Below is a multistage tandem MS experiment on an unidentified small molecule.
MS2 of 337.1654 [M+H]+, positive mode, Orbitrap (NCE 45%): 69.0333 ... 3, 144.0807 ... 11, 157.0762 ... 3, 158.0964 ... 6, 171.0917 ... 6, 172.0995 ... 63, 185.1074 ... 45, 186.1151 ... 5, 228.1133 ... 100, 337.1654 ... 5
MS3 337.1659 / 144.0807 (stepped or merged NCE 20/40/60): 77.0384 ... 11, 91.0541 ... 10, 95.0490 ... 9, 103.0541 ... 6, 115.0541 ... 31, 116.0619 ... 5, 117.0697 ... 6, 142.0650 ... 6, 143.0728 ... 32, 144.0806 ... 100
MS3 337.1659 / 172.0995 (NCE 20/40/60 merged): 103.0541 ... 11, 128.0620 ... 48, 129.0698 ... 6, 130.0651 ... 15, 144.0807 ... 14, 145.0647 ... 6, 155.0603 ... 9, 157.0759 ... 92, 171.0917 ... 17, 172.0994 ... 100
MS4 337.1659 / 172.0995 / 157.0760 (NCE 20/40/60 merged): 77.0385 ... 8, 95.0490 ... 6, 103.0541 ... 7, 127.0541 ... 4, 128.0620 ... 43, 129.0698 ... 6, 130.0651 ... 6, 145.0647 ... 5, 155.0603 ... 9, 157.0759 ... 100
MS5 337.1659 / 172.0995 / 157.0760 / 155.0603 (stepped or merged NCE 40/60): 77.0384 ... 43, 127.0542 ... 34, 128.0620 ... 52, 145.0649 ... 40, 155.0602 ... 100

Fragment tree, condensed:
C19H21N4O2+, minus C8H9N2O2 gives C11H12N2+, minus CH3 gives C10H9N2+, minus H2 gives C10H7N2+
1. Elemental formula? C19H20N4O2
2. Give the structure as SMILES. C(Cc1ccc(-c2ccnn2C)cc1)NC(=O)c1cc(C2CC2)on1
